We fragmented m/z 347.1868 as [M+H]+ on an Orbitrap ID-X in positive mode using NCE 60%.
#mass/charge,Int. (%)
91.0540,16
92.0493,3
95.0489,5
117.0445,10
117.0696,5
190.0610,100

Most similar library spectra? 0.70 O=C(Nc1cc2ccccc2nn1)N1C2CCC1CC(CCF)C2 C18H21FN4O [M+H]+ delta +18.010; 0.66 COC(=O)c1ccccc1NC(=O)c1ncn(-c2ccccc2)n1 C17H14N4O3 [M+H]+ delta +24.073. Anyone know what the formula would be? C21H22N4O. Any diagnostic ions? 91.0540 = benzyl/tropylium. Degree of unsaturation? 13. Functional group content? amide, benzene ring, piperidine. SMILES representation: C(c1ccccc1)C1CCN(C(=O)c2ncn(-c3ccccc3)n2)CC1.
